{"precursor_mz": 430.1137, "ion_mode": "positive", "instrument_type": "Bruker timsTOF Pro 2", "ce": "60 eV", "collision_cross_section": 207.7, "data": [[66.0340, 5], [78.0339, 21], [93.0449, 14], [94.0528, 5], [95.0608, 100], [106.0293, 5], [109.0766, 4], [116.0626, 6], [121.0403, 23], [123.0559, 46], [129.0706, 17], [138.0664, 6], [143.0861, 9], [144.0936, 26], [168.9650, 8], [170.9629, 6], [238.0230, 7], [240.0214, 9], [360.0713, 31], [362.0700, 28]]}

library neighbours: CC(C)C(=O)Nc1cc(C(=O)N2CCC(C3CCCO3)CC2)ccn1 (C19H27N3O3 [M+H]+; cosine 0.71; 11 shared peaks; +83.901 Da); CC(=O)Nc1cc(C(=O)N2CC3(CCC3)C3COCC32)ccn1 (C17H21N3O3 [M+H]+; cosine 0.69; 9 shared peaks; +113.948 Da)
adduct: [M+H]+
neutral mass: 429.1052
formula: C21H24BrN3O2
fragments: 360.0713 C17H19BrN3O+, 144.0936 C11H12+, 129.0706 C10H9+, 123.0559 C6H7N2O+, 121.0403 C6H5N2O+, 95.0608 C5H7N2+, 93.0449 C5H5N2+, 78.0339 C5H4N+
name: N-{4-[4-(2-bromophenyl)piperidine-1-carbonyl]pyridin-2-yl}-2-methylpropanamide
smiles: CC(C)C(=O)Nc1cc(C(=O)N2CCC(c3ccccc3Br)CC2)ccn1
